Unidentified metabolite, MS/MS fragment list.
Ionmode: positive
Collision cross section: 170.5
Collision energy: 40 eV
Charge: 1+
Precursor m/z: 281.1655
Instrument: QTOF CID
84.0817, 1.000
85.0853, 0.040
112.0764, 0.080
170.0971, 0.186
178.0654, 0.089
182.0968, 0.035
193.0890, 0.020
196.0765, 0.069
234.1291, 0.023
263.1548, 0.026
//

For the [M+H]+ case the neutral comes to 281.1655 - 1.0073 = 280.1582 Da.
Of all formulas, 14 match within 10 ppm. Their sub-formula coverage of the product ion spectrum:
C18H20N2O +2.4 ppm, 97%
C8H18F2N8O +3.8 ppm, 97%
C10H24N4O3S +4.7 ppm, 97%
Equal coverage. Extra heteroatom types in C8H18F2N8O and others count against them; C18H20N2O stands (+2.4 ppm, RDBE 10).
Which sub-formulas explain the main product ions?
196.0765 C13H10NO+, loss of C5H11N
178.0654 C13H8N+, loss of C5H13NO
170.0971 C12H12N+, loss of C6H9NO
112.0764 C6H10NO+, loss of C12H11N
84.0817 C5H10N+, loss of C13H11NO; tetrahydropyridinium (piperidine type)
Substructure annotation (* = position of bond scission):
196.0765 *C(=O)Nc1ccccc1-c1ccccc1
170.0971 *Nc1ccccc1-c1ccccc1
112.0764 *C(=O)C1CCCNC1
84.0817 *C1CCCNC1
Final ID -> O=C(Nc1ccccc1-c1ccccc1)C1CCCNC1 | C18H20N2O
